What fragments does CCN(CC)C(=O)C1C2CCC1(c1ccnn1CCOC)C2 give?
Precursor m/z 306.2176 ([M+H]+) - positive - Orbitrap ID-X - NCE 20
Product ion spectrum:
74.0960=75 | 233.1283=389 | 274.1909=37 | 306.2178=999
